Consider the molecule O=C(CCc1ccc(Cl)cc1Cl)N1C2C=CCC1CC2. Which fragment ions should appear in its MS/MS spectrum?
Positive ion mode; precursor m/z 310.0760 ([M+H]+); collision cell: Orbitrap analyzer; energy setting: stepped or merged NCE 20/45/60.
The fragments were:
> 30 %	91.054, 93.070, 310.076
5–30 %	95.049, 110.096, 158.976, 172.992, 218.013
≤ 5 %	67.054, 77.038, 137.015
